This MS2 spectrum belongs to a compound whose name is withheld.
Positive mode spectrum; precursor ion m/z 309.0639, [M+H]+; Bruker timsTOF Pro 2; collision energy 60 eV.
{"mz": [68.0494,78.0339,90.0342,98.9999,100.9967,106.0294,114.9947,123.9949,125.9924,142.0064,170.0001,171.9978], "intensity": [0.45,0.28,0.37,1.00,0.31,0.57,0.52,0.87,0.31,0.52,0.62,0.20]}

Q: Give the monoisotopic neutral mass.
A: 308.0564
Q: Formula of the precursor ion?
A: C14H14ClN2O4+
Q: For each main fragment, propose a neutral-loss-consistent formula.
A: 170.0001 C7H5ClNO2+, 142.0064 C6H5ClNO+, 123.9949 C6H3ClN+, 106.0294 C6H4NO+, 90.0342 C6H4N+, 78.0339 C5H4N+, 68.0494 C4H6N+
Q: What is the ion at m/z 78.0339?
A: C5H4N+
Q: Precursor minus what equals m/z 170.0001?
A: C7H9NO2
Q: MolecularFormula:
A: C14H13ClN2O4
Q: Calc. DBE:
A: 9
Q: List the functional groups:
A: carboxylic acid, amide, benzene ring, aryl chloride
Q: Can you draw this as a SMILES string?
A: Cc1onc(C)c1CC(=O)Nc1cc(C(=O)O)ccc1Cl
